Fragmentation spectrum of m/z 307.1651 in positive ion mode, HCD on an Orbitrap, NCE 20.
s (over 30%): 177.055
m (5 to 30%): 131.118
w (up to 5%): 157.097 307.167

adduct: [M+H]+
neutral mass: 306.1580
candidate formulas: C16H22N2O4 (-0.4 ppm), C10H23N6O3P (+2.9 ppm), C11H22F4N2O3 (+3.8 ppm), C13H23FN2O5 (-4.2 ppm), C9H19F5N6 (-4.3 ppm); 12 CHNOPSFCl formulas within 5 ppm
formula: C16H22N2O4
fragments: 177.055 C10H9O3+, 131.118 C6H15N2O+
diagnostic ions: 177.055 = feruloyl acylium
smiles: COc1cc(C=CC(=O)NCCCCNC(C)=O)ccc1O
